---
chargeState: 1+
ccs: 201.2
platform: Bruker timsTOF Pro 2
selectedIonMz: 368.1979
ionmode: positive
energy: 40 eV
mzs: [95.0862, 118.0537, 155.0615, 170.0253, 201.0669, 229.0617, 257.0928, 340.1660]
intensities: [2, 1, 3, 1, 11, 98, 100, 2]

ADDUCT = [M+H]+
FORMULA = C21H25N3O3
PRECURSOR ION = C21H26N3O3+
FRAGMENTS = 257.0928 C14H13N2O3+; 229.0617 C12H9N2O3+; 201.0669 C11H9N2O2+
SMILES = CCOC(=O)c1cnn(-c2ccc(C(=O)N3CCCC4(CC4)C3)cc2)c1C
NAME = ethyl 1-(4-{5-azaspiro[2.5]octane-5-carbonyl}phenyl)-5-methyl-1H-pyrazole-4-carboxylate
